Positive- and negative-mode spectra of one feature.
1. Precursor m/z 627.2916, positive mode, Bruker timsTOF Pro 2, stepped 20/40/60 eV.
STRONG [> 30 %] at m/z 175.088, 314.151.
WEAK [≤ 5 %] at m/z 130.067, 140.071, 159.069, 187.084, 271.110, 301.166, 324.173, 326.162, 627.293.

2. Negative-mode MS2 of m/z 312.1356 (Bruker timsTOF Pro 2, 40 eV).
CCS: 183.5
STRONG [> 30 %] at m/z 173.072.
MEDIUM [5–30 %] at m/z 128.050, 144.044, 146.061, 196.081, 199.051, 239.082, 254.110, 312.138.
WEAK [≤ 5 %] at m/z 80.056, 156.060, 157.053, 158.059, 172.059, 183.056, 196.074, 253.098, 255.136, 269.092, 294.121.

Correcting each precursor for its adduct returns 313.1422 from 627.2916 as [2M+H]+; 313.1429 from 312.1356 as [M-H]-.
Question: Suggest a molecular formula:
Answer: C17H19N3O3
Question: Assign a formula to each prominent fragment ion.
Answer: from the [2M+H]+ precursor, 314.151 C17H20N3O3+; 175.088 C10H11N2O+; 140.071 C7H10NO2+
Question: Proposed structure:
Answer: O=C(NCc1cc(=O)[nH]c2ccccc12)C12CNCC1COC2
Question: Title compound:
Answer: rac-(3aR,6aR)-N-[(2-oxo-1,2-dihydroquinolin-4-yl)methyl]-hexahydro-1H-furo[3,4-c]pyrrole-3a-carboxamide
